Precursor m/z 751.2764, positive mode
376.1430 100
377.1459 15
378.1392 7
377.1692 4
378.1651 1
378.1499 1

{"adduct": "[2M+H]+", "neutral_mass": "375.1350", "formula": "C19H22ClN3O3", "precursor_ion": "C38H45Cl2N6O6+", "fragments": "376.1430 C19H23ClN3O3+", "rdbe": "10", "instrument": "Bruker timsTOF Pro 2", "collision_energy": "20 eV", "ccs": "251.2"}
